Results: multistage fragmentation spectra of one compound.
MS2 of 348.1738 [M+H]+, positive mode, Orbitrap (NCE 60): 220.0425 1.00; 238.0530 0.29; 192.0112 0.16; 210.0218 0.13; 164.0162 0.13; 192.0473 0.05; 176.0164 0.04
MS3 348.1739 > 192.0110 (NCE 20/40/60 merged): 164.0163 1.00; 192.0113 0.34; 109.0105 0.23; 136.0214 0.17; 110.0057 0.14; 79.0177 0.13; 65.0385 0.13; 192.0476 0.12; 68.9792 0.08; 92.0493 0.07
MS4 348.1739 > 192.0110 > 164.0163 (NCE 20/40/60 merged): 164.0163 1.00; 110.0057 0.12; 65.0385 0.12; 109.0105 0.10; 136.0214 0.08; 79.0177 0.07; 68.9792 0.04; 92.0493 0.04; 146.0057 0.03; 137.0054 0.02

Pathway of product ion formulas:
C18H26N3O2S+ -(C9H20N2)-> C9H6NO2S+ -(CO)-> C8H6NOS+
Which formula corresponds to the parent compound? C18H25N3O2S
Name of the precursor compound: 5-ETHYL-2-METHYL-3-[4-(PROPAN-2-YL)PIPERAZINE-1-CARBONYL]-4H,5H-THIENO[3,2-C]PYRIDIN-4-ONE
Which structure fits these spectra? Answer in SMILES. c1cn(CC)c(=O)c2c(C(=O)N3CCN(C(C)C)CC3)c(C)sc12
